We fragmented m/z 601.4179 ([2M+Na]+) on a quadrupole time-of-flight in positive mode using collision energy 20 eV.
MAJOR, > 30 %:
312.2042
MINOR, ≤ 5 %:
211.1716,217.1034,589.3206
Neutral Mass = 289.2154
Formula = C17H27N3O
Precursor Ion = C34H54N6NaO2+
Fragments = 312.2042 C17H27N3NaO+
Groups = amide, tertiary amine, benzene ring, piperazine
Smiles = c1(CC(=O)NCC(C)N2CCN(C)CC2)ccc(C)cc1
